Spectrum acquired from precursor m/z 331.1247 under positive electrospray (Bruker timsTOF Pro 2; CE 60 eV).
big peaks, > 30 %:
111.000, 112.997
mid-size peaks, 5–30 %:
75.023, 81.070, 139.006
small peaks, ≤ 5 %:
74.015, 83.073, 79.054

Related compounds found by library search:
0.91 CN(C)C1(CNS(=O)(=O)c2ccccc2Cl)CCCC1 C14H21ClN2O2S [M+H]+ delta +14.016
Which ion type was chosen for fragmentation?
[M+H]+
Which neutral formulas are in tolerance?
C23H19Cl (-0.3 ppm), C15H23ClN2O2S (+1.7 ppm), C14H23N2O3PS (+2.2 ppm), C20H20ClFO (-3.8 ppm), C11H23ClN2O7 (-5.9 ppm); 66 CHNOPSFCl formulas within 10 ppm
Formula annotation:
C15H23ClN2O2S
Assign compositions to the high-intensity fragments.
111.000 C6H4Cl+; 83.073 C5H9N+; 81.070 C6H9+; 75.023 C6H3+; 74.015 C6H2+
Molecular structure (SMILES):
CC1(C)CC(NS(=O)(=O)c2ccc(Cl)cc2)CC(C)(C)N1
Molecule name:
4-chloro-N-(2,2,6,6-tetramethylpiperidin-4-yl)benzene-1-sulfonamide
